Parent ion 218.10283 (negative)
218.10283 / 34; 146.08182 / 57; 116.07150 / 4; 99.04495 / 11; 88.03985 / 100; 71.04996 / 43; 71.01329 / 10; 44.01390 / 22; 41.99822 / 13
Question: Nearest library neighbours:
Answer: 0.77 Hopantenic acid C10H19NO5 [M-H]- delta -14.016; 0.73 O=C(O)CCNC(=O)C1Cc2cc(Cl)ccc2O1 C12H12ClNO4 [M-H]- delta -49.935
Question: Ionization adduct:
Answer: [M-H]-
Question: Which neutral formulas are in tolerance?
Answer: C9H17NO5 (-2.6 ppm), C5H13F4N5 (-2.7 ppm), C10H18FNOS (+3.6 ppm)
Question: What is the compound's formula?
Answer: C9H17NO5
Question: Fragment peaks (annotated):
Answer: 146.08182 C6H12NO3-, 116.07150 C5H10NO2-, 99.04495 C5H7O2-, 88.03985 C3H6NO2-, 71.04996 C4H7O-, 71.01329 C3H3O2-, 44.01390 CH2NO-, 41.99822 CNO-
Question: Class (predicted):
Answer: Organooxygen compounds / Alcohols and polyols
Question: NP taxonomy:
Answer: Amino acids and Peptides / Small peptides
Question: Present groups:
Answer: carboxylic acid, amide, alcohol
Question: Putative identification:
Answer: pantothenic acid
Question: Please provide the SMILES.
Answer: CC(C)(CO)C(O)C(=O)NCCC(=O)O
Question: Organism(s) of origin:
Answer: Caenorhabditis elegans
Question: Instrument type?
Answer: Orbitrap ID-X, MSn scans merged into one pseudo-MS2
Question: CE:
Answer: NCE 20/30/40/60 merged
